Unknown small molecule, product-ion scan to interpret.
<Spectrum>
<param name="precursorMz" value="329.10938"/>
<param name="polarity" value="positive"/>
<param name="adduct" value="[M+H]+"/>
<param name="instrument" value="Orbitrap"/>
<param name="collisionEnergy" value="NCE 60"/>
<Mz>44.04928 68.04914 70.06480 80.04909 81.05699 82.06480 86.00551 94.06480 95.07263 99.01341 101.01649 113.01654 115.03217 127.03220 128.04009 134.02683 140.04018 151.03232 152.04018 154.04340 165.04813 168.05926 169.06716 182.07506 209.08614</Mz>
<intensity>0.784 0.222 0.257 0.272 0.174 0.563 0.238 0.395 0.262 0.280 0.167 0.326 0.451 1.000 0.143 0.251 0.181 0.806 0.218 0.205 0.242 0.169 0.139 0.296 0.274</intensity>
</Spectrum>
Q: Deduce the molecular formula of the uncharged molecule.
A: C13H20N4O2S2
Q: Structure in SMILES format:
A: O=S(=O)(N1CCCC1)N1CC2CN(c3nccs3)CC2C1
